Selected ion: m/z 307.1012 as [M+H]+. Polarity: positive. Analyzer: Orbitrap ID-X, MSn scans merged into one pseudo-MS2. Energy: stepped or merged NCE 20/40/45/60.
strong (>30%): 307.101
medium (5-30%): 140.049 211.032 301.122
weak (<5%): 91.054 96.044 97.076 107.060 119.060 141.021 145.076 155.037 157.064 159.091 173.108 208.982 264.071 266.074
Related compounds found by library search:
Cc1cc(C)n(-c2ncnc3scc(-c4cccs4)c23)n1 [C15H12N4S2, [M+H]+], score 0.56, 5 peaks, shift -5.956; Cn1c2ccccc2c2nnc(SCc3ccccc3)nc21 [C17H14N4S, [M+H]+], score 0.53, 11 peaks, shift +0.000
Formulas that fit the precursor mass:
C17H14N4S (0.0 ppm), C6H14ClF3N8O (+2.6 ppm), C12H18O9 (-3.8 ppm), C16H18O4S (+4.4 ppm); 25 CHNOPSFCl formulas within 5 ppm
Molecular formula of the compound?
C17H14N4S
Molecular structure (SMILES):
Cc1cc(C)n(-c2ncnc3sc(-c4ccccc4)cc23)n1
